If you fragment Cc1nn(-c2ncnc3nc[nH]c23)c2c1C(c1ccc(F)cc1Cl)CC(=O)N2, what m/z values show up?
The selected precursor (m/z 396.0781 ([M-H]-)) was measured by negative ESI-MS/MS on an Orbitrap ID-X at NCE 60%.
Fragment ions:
  117.020[14%]
  133.039[10%]
  134.047[6%]
  148.051[6%]
  158.047[5%]
  183.042[5%]
  224.067[8%]
  266.078[100%]
